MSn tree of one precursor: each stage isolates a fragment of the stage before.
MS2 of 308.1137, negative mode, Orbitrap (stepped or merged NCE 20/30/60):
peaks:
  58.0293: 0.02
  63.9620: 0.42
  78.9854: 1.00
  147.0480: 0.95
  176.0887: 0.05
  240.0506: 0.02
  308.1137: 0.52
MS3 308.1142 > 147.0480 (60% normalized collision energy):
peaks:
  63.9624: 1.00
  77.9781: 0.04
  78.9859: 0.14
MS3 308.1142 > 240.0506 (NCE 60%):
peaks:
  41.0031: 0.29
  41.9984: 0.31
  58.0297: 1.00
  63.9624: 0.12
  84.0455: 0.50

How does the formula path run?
C13H20F2NO3S- -(C7H9F2NO)-> C6H11O2S-
- Which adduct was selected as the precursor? [M-H]-
- From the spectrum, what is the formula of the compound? C13H21F2NO3S
- Output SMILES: O=C(CS(=O)(=O)C1CCCC1)NC1CCC(F)(F)CC1
- Give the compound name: 2-(cyclopentanesulfonyl)-N-(4,4-difluorocyclohexyl)acetamide
